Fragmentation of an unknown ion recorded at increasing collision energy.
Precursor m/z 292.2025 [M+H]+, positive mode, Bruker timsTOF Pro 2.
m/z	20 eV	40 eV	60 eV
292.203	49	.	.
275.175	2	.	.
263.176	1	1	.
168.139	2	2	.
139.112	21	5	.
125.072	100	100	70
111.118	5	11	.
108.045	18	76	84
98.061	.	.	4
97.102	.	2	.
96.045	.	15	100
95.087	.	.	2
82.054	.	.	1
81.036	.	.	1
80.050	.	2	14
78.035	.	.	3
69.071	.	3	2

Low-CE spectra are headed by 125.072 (C6H9N2O+); high-CE spectra are headed by 96.045 (C5H6NO+).
1. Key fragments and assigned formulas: 139.112 C9H15O+, 125.072 C6H9N2O+, 111.118 C8H15+, 108.045 C6H6NO+, 96.045 C5H6NO+, 80.050 C5H6N+
2. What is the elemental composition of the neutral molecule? C16H25N3O2
3. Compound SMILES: NCC(C(=O)NCc1cncc(O)c1)C1CCCCCC1
